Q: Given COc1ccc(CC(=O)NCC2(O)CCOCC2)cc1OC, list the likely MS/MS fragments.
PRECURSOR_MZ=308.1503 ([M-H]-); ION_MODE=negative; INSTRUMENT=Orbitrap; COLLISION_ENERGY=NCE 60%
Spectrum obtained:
136.0523 = 58
121.0289 = 100 C7H5O2-
41.9980 = 81 CNO-
